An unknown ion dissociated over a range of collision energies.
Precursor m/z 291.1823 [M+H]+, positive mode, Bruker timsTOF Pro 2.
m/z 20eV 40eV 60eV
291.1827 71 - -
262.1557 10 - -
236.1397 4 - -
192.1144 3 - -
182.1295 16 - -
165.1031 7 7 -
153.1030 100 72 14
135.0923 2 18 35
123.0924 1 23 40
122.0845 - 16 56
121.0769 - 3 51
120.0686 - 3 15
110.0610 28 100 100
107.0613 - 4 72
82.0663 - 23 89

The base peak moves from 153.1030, C8H13N2O+, at the lowest energy to 110.0610, C6H8NO+, at the highest.
1. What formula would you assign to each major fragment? 182.1295 C9H16N3O+, 153.1030 C8H13N2O+, 135.0923 C8H11N2+, 123.0924 C7H11N2+, 122.0845 C7H10N2+, 121.0769 C7H9N2+, 120.0686 C7H8N2+, 110.0610 C6H8NO+
2. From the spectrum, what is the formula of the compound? C15H22N4O2
3. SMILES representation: CCc1ncc(CNCC2CCOC2c2nccn2C)o1
